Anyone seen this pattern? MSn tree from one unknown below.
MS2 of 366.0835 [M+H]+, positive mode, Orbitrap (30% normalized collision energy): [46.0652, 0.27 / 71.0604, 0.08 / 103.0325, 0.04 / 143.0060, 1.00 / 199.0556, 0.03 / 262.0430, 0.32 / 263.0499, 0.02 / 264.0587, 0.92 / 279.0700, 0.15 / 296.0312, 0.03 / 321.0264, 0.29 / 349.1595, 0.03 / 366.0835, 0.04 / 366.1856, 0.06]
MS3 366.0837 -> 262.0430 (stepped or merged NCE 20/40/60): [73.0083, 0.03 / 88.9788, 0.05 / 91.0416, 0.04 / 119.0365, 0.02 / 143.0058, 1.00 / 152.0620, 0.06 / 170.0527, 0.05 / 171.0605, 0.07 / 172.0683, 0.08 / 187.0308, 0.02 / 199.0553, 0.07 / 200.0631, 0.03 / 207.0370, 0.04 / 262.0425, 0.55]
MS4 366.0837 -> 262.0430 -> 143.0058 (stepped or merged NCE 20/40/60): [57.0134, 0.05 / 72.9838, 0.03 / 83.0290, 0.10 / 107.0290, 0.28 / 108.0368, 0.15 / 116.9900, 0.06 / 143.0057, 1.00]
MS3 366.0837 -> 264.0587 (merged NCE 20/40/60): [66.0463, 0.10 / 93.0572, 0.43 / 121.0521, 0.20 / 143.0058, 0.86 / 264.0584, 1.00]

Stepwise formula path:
C17H18ClFN3OS+ -(C3H8N2S)-> C14H10ClFNO+ -(C7H5NO)-> C7H5ClF+
C17H18ClFN3OS+ -(C3H6N2S)-> C14H12ClFNO+
{"formula": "C17H17ClFN3OS", "smiles": "CCNC(=S)NN=Cc1cccc(OCc2c(F)cccc2Cl)c1"}
